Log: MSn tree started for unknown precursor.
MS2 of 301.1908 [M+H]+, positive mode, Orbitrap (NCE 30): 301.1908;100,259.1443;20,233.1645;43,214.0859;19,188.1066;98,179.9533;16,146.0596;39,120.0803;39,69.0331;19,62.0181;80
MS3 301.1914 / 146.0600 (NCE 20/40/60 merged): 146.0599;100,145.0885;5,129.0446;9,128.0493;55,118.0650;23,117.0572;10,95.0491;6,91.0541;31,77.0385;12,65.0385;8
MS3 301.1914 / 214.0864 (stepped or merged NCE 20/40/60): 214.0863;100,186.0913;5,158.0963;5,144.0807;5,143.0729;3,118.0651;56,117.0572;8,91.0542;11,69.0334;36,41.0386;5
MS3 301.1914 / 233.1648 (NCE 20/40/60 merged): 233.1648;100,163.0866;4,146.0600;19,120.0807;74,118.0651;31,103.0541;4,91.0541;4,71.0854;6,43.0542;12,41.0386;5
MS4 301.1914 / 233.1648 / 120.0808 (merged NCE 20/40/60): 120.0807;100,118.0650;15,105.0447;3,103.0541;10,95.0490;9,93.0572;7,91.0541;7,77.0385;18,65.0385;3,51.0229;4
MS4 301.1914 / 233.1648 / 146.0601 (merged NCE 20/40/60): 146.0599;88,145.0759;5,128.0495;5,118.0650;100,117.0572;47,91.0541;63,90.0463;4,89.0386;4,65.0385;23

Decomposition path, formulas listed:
C18H25N2O2+, minus C9H17NO gives C9H8NO+
C18H25N2O2+, minus C5H13N gives C13H12NO2+
C18H25N2O2+, minus C4H4O gives C14H21N2O+, minus C6H11NO gives C8H10N+
C18H25N2O2+, minus C4H4O gives C14H21N2O+, minus C5H13N gives C9H8NO+
Question: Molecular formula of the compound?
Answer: C18H24N2O2
Question: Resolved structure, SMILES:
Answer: CC(C)CCNC(=O)c1cccc2c1CCN2C(=O)C1CC1
Question: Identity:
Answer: 1-CYCLOPROPANECARBONYL-N-(3-METHYLBUTYL)-2,3-DIHYDRO-1H-INDOLE-4-CARBOXAMIDE
